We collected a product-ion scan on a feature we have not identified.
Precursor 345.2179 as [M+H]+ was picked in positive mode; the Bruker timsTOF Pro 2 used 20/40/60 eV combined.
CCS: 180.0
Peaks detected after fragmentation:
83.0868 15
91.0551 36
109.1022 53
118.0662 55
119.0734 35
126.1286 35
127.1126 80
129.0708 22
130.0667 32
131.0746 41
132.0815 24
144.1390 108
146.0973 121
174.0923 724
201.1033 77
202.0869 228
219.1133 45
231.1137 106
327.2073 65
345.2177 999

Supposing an [M+H]+ ion, M works out to 345.2179 - 1.0073 = 344.2106 Da.
Considering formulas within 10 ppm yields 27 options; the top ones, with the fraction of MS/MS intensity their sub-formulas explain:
C20H28N2O3 +1.8 ppm, 100%
C10H26F2N8O3 +3.0 ppm, 82%
C18H25FN6 -5.4 ppm, 73%
C16H24N8O +9.6 ppm, 100%
Explained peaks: C20H28N2O3 ties C16H24N8O. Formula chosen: C20H28N2O3 (+1.8 ppm, RDBE 8).
Key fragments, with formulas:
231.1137 C13H15N2O2+, loss of C7H14O
202.0869 C12H12NO2+, loss of C8H17NO
174.0923 C11H12NO+, loss of C9H17NO2
146.0973 C10H12N+, loss of C10H17NO3
144.1390 C8H18NO+, loss of C12H11NO2
The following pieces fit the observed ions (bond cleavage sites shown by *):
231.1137 *CNC(=O)Cc1cccc(N2CCCC2=O)c1
202.0869 *C(=O)Cc1cccc(N2CCCC2=O)c1
174.0923 *Cc1cccc(N2CCCC2=O)c1
144.1390 *NCC1(CC)CCOCC1
In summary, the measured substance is CCC1(CNC(=O)Cc2cccc(N3CCCC3=O)c2)CCOCC1, of composition C20H28N2O3.
